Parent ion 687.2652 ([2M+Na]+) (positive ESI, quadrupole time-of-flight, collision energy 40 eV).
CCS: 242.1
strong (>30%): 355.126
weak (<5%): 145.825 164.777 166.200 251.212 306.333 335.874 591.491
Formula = C17H20N2O5
